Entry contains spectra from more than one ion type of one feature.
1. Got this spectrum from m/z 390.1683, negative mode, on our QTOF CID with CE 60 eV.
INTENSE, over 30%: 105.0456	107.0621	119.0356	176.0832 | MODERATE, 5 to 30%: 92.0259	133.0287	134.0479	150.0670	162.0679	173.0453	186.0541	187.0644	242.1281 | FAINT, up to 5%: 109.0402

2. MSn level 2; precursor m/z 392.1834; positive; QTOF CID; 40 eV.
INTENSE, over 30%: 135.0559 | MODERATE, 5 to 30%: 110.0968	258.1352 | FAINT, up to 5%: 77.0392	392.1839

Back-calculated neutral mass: 391.1756 from 390.1683 as [M-H]-; 391.1761 from 392.1834 as [M+H]+.
1. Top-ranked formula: C20H21N7O2
2. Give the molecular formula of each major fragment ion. from the [M-H]- precursor, 187.0644 C9H7N4O-, 176.0832 C9H10N3O-, 119.0356 C5H3N4-, 107.0621 C6H7N2-, 105.0456 C6H5N2-
3. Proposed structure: O=C(c1n[nH]c2c1CCC2)N1CC2CCCC2(c2nc(-c3cnccn3)no2)C1
